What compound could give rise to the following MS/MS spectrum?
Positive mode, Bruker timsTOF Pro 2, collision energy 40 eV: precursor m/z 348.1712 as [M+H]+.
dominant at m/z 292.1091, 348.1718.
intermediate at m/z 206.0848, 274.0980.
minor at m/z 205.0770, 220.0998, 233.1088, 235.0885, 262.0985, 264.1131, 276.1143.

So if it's [M+H]+, the molecule itself is 348.1712 - 1.0073 = 347.1639 Da.
Note: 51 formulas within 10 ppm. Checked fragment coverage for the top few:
C21H21N3O2 +1.6 ppm, 100%
C13H25N5O4S +3.5 ppm, 100%
C14H18FN9O +6.0 ppm, 99%
Parsimony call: C21H21N3O2 (+1.6 ppm, RDBE 13) beats C13H25N5O4S, which covers the fragments equally but needs more heteroatom kinds.
The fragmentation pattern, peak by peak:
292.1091 C17H14N3O2+, loss of C4H8
274.0980 C17H12N3O+, loss of C4H10O
220.0998 C15H12N2+, loss of C6H10NO2
206.0848 C14H10N2+, loss of C7H12NO2
All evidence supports C21H21N3O2 with the connectivity CC1(C)COCCN1C(=O)c1cc(-c2ccncc2)nc2ccccc12.
